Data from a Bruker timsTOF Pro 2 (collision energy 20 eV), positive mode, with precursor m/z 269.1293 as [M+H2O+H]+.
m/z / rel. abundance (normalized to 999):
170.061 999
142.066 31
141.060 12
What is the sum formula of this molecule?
C13H15FN2O2
Propose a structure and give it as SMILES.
Fc1ccc(C(=O)N2CCCC2C(=O)NC)cc1
